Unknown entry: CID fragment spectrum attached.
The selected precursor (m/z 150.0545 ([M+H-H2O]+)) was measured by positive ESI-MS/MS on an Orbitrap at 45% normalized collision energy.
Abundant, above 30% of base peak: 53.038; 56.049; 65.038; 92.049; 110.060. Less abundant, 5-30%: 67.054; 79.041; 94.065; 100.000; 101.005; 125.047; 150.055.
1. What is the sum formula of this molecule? C8H9NO3
2. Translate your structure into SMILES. Cc1ccc(C(=O)O)c(=O)n1C
